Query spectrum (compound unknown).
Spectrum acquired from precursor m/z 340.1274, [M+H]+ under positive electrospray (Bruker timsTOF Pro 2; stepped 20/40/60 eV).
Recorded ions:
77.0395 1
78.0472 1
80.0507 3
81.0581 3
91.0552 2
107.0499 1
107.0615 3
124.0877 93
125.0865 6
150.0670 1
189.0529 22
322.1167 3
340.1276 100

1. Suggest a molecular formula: C16H16F3N3O2
2. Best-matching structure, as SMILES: Cc1cc(NC(=O)Cc2cccc(OCC(F)(F)F)c2)nnc1C
